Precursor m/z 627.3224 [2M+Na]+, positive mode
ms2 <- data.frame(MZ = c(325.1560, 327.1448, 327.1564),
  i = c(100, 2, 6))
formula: C14H26N2O3S
instrument: Bruker timsTOF Pro 2
collision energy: 20 eV
ccs: 246.9
